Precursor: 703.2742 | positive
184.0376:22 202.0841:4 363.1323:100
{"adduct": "[2M+Na]+", "neutral_mass": "340.1423", "formula": "C19H20N2O4", "precursor_ion": "C38H40N4NaO8+", "fragments": "363.1323 C19H20N2NaO4+, 202.0841 C10H13NNaO2+, 184.0376 C9H7NNaO2+", "rdbe": "11", "groups": "ester, amide, benzene ring, pyridine", "name": "[3-(dimethylcarbamoyl)phenyl]methyl 2-oxo-1H,2H,5H,6H,7H-cyclopenta[b]pyridine-3-carboxylate", "smiles": "CN(C)C(=O)c1cccc(COC(=O)c2cc3c([nH]c2=O)CCC3)c1", "instrument": "Bruker timsTOF Pro 2", "collision_energy": "20/40/60 eV combined", "ccs": "267.6"}
